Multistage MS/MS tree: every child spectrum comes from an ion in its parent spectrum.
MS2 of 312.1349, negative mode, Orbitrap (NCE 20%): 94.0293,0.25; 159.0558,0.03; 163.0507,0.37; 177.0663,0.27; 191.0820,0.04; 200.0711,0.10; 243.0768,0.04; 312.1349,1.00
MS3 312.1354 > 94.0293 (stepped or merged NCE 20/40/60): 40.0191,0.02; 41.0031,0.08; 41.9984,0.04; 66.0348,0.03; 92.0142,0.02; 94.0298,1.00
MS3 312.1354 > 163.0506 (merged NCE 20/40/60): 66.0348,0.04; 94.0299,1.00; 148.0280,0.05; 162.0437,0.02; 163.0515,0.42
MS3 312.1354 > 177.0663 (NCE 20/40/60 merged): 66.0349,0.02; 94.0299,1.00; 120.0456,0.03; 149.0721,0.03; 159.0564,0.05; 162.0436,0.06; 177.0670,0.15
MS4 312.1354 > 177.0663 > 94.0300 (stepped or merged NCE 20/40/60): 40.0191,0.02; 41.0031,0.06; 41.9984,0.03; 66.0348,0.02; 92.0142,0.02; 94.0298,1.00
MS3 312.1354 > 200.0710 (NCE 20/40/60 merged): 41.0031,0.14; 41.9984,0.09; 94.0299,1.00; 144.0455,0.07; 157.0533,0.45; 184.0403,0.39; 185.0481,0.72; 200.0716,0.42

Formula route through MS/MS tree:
C17H18N3O3- -(C12H14N2O2)-> C5H4NO-
C17H18N3O3- -(C9H11NO)-> C8H7N2O2-
C17H18N3O3- -(C8H9NO)-> C9H9N2O2- -(C4H5NO)-> C5H4NO-
C17H18N3O3- -(C5H8N2O)-> C12H10NO2-
Adduct:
[M-H]-
Formula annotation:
C17H19N3O3
Write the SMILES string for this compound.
COc1cccc(N2CCN(C(=O)c3cccc(=O)[nH]3)CC2)c1
